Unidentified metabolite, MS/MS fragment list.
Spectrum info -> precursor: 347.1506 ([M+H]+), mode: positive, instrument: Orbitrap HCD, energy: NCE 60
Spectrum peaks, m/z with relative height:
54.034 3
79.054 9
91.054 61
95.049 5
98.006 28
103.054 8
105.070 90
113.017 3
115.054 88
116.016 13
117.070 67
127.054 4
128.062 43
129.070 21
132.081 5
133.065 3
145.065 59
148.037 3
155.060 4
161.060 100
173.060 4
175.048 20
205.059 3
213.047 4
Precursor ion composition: C20H19N4O2+
Product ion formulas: 161.060 C10H9O2+, 115.054 C9H7+, 105.070 C8H9+
Diagnostic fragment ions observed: 91.054 = benzyl/tropylium
Q: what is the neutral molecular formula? C20H18N4O2
RDBE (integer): 14
Which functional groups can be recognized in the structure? benzene ring
SMILES: Cc1ccc2c(Cn3nnnc3CCc3ccccc3)cc(=O)oc2c1
